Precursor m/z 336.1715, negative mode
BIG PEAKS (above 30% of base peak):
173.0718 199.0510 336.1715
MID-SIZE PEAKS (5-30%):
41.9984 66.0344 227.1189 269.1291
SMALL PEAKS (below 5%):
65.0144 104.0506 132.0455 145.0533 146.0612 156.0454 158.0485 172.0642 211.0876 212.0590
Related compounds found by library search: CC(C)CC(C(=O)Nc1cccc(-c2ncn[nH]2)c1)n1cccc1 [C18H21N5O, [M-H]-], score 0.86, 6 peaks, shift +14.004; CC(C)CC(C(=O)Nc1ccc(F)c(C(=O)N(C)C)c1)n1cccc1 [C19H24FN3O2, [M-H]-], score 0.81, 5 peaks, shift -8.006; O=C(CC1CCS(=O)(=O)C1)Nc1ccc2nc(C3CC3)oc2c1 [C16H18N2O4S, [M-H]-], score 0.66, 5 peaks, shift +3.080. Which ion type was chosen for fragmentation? [M-H]-. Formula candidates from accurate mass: C20H23N3O2 (-0.7 ppm), C15H24ClN7 (+1.8 ppm), C14H29Cl2N5 (-3.6 ppm); 14 CHNOPSFCl formulas within 5 ppm. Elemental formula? C20H23N3O2. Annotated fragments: 269.1291 C16H17N2O2-; 227.1189 C14H15N2O-; 199.0510 C11H7N2O2-; 173.0718 C10H9N2O-; 156.0454 C10H6NO-; 66.0344 C4H4N-; 41.9984 CNO-. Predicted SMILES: O=C(Nc1ccc2c(C)cc(=O)[nH]c2c1)C(CC(C)C)n1cccc1. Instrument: Orbitrap ID-X, MSn scans merged into one pseudo-MS2. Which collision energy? merged NCE 20/40/45/60.
